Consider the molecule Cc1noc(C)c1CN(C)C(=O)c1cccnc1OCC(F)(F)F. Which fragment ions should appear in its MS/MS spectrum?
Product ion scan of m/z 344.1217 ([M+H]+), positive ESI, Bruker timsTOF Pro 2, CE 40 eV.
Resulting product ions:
# s (30-100%)
204.0274 [C8H5F3NO2+],217.0588 [C9H8F3N2O+]
# m (5-30%)
68.0500 [C4H6N+],82.0653 [C5H8N+],96.0248,110.0605 [C6H8NO+],176.0324 [C7H5F3NO+],190.0482,235.0691 [C9H10F3N2O2+],301.0799
# w (0-5%)
124.0204,162.0528 [C7H7F3N+],184.0209 [C8H4F2NO2+]
